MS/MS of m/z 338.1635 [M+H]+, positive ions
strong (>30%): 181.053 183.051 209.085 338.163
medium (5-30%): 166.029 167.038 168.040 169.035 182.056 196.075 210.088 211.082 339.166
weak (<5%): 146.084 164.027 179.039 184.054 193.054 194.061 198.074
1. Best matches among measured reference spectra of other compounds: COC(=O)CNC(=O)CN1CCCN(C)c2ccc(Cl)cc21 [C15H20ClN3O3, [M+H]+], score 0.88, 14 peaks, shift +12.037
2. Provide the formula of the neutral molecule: C17H24ClN3O2
3. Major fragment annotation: 209.085 C11H14ClN2+; 193.054 C10H10ClN2+; 181.053 C9H10ClN2+; 167.038 C8H8ClN2+; 146.084 C9H10N2+
4. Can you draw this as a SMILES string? CN1CCCN(CC(=O)NC2CCOCC2)c2cc(Cl)ccc21
5. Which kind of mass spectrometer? Bruker timsTOF Pro 2
6. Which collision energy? stepped 20/40/60 eV
7. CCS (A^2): 184.3
